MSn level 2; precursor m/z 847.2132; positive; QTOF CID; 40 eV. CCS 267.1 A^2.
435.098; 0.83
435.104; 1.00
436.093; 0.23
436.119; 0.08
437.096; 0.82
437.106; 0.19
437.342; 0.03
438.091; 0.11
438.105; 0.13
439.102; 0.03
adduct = [2M+Na]+
formula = C21H18ClFN4O2
